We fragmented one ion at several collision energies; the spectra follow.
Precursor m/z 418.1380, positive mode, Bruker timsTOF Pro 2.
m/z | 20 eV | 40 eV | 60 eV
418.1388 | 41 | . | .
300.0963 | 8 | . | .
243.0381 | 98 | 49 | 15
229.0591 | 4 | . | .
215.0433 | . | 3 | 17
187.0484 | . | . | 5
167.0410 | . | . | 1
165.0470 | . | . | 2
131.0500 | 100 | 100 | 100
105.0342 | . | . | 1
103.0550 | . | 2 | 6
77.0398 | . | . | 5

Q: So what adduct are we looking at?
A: [M+H]+
Q: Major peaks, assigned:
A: 243.0381 C10H6F3N2O2+; 215.0433 C9H6F3N2O+
Q: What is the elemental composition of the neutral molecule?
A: C21H18F3N3O3
Q: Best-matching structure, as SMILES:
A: c12ccccc1cc(CN(CC)C(=O)c1ccc3[nH]c(=O)n(CC(F)(F)F)c3c1)o2
